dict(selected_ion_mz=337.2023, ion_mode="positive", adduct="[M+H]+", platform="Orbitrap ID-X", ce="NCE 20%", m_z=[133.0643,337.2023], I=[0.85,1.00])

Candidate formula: C20H24N4O
Can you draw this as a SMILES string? Cc1ccc(C(=O)N2CCN(c3ccc(C4CC4)nn3)CC2)c(C)c1
